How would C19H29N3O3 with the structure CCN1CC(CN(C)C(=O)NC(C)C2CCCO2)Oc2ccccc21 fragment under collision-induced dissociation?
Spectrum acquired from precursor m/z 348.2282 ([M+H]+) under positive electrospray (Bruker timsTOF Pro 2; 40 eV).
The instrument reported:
• 99.0804,50
• 119.0491,29
• 120.0444,106
• 134.0600,26
• 136.0758,38
• 146.0603,79
• 147.0677,70
• 148.0758,433
• 150.0916,204
• 161.0832,21
• 162.0908,30
• 164.1069,121
• 174.0915,596
• 176.1072,1000
• 207.1494,324
CCS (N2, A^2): 182.7
